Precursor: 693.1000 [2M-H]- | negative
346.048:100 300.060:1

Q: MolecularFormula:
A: C16H11F2N3O2S
Q: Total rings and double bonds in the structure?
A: 12
Q: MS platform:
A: Bruker timsTOF Pro 2
Q: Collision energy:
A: 40 eV
Q: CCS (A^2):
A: 251.6
